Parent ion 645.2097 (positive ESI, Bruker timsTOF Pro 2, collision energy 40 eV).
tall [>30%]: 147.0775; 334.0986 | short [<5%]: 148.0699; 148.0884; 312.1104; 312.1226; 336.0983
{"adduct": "[2M+Na]+", "formula": "C14H18FN3O2S", "smiles": "c1(CCC)cc(NS(=O)(=O)Cc2ccc(C)c(F)c2)n[nH]1"}
